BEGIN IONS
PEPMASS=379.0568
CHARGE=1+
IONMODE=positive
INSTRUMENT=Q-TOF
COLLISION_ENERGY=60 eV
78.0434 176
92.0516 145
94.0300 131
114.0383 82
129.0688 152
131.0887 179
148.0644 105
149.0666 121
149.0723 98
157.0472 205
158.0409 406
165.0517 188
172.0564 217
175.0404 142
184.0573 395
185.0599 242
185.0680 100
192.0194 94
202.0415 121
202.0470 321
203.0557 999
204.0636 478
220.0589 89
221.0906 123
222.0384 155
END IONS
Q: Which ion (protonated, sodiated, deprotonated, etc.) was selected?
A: [M+H]+
Q: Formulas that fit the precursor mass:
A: C17H10ClF3N4O (0.0 ppm), C10H18ClF2N4O3PS (+0.4 ppm), C10H17F6O4PS (+1.6 ppm), C17H12F2N2O4S (+2.5 ppm); 190 CHNOPSFCl formulas within 10 ppm
Q: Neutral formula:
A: C17H12F2N2O4S
Q: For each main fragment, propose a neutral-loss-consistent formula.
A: 222.0384 C11H9FNOS+, 202.0470 C12H6F2N+
Q: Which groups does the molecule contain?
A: carboxylic acid; aniline nitrogen; sulfonamide; benzene ring; aryl fluoride
Q: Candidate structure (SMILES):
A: O=C(O)c1cc(S(=O)(=O)Nc2ccc(F)cc2-c2ccc(F)cc2)c[nH]1
